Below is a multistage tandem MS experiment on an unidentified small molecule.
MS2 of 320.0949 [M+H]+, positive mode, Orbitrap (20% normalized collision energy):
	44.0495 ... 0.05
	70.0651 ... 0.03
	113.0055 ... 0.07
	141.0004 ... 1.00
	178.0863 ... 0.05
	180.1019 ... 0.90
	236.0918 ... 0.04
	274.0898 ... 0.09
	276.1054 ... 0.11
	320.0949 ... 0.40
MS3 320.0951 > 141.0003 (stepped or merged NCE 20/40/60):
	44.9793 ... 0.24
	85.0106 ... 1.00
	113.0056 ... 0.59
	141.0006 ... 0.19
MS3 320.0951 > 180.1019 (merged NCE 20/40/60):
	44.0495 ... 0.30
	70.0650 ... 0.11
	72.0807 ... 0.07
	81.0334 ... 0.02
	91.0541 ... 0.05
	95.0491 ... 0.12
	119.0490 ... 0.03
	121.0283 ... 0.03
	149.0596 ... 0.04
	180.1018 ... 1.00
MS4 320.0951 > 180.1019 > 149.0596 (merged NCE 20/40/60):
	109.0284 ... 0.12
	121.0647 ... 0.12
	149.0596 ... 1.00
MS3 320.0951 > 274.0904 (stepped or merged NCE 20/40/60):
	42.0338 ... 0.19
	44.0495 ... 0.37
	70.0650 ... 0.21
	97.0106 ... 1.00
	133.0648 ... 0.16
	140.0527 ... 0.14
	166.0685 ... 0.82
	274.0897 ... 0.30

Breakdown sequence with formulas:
C16H18NO4S+ -(C10H13NO2)-> C6H5O2S+
C16H18NO4S+ -(C6H4O2S)-> C10H14NO2+ -(CH5N)-> C9H9O2+
C16H18NO4S+ -(CH2O2)-> C15H16NO2S+
1. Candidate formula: C16H17NO4S
2. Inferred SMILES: CN(CC1COc2ccccc2O1)C(C(=O)O)c1ccsc1
